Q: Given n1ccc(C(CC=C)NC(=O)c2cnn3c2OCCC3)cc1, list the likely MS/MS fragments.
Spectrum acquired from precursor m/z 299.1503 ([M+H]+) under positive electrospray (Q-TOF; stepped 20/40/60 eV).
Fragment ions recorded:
S (above 30% of base peak): 299.1506 258.1124 151.0515 123.0199 107.0613
M (5-30%): 80.0505
W (below 5%): 109.0532
CCS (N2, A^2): 176.6
